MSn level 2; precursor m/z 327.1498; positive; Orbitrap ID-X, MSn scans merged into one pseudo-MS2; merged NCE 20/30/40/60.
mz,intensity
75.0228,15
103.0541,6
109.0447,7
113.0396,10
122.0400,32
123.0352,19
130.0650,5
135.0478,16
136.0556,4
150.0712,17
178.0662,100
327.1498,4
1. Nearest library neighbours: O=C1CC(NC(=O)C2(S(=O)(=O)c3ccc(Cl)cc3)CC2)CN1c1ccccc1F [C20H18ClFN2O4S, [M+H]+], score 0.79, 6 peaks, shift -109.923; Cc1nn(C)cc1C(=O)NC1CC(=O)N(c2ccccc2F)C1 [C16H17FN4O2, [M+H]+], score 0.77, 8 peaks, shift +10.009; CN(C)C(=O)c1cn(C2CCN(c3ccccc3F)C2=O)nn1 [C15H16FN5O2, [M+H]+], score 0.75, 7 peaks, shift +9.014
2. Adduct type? [M+H]+
3. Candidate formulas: C11H23FN4O4S (+0.4 ppm), C11H20F6N2O2 (-1.1 ppm), C19H19FN2O2 (-1.6 ppm), C10H21F2N6O2P (-2.0 ppm); 23 CHNOPSFCl formulas within 5 ppm
4. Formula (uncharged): C19H19FN2O2
5. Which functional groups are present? amide; lactam; benzene ring; aryl fluoride
6. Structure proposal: O=C(CCc1ccccc1)NC1CC(=O)N(c2ccc(F)cc2)C1
